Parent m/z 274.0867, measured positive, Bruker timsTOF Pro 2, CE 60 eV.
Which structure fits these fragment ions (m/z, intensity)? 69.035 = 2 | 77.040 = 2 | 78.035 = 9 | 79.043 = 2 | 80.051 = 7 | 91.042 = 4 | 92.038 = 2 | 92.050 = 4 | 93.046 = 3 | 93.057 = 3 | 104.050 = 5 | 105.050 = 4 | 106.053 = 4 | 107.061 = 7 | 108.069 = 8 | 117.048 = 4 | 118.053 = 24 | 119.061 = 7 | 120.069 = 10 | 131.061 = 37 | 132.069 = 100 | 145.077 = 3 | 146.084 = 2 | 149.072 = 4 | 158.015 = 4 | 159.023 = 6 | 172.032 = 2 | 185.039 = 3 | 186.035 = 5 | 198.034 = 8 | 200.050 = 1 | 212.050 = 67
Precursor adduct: [M+H]+. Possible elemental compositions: C9H13FN5O2P (+1.2 ppm), C10H12F5NO2 (+2.2 ppm), C15H12FNO3 (-2.6 ppm), C10H15N3O4S (+4.0 ppm), C10H15F4NOS (-5.9 ppm); 32 CHNOPSFCl formulas within 10 ppm. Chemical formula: C10H15N3O4S. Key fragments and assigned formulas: 212.050 C8H10N3O2S+, 198.034 C7H8N3O2S+, 132.069 C8H8N2+, 131.061 C8H7N2+, 120.069 C7H8N2+, 118.053 C7H6N2+, 108.069 C6H8N2+, 78.035 C5H4N+. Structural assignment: CN(c1ccc(S(N)(=O)=O)cn1)C1COCC1O.
